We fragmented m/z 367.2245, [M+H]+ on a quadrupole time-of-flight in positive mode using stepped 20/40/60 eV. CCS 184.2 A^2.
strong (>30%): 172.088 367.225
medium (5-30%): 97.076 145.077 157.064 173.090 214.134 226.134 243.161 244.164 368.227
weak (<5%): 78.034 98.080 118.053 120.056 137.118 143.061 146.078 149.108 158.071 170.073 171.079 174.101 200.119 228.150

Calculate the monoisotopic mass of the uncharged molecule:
366.2168
Predicted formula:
C20H26N6O
Looking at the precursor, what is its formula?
C20H27N6O+
Note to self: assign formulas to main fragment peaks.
243.161 C14H19N4+, 172.088 C10H10N3+, 97.076 C5H9N2+
Structure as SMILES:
CC1(C)Cc2c(cnn2-c2ccccn2)CN(C(=O)C(N)CCCC#N)C1
